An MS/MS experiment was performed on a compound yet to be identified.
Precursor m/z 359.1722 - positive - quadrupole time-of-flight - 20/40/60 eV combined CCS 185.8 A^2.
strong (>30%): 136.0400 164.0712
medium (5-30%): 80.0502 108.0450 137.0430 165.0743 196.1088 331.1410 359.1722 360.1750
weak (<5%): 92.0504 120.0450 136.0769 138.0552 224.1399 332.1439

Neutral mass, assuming [M+H]+: 359.1722 - 1.0073 = 358.1649 Da.
Exam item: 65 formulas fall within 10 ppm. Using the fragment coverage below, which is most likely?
C11H22N10O2S +0.4 ppm, 97%
C18H22N4O4 +2.3 ppm, 97%
C16H24F2N4OS +2.9 ppm, 98%
C13H23ClN8O2 +4.7 ppm, 98%
C12H23N8O3P +5.2 ppm, 98%
Tied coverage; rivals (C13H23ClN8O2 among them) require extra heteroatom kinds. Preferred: C18H22N4O4, +2.3 ppm, RDBE 10.
The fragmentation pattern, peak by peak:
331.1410 C16H19N4O4+, loss of ethylene (C2H4)
164.0712 C9H10NO2+, loss of C9H13N3O2
136.0400 C7H6NO2+, loss of C11H17N3O2
108.0450 C6H6NO+, loss of C12H17N3O3
80.0502 C5H6N+, loss of C13H17N3O4
Substructures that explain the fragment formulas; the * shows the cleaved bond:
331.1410 *Oc1nc(C)ccc1C(=O)N1CC2COCC2(c2nnc(C)o2)C1
164.0712 *C(=O)c1ccc(C)nc1OCC
136.0400 *Oc1nc(C)ccc1C(*)=O
108.0450 *Oc1nc(C)ccc1*
What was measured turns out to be CCOc1nc(C)ccc1C(=O)N1CC2COCC2(c2nnc(C)o2)C1, i.e. C18H22N4O4.
